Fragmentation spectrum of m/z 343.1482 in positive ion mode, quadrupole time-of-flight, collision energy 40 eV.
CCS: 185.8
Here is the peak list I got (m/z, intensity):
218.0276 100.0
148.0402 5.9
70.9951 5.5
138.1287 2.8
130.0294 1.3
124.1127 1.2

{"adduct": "[M+H]+", "formula": "C19H22N2O2S", "name": "4-[4-({6-azaspiro[2.6]nonan-6-yl}methyl)-1,3-thiazol-2-yl]benzoic acid", "smiles": "O=C(O)c1ccc(-c2nc(CN3CCCC4(CC3)CC4)cs2)cc1"}
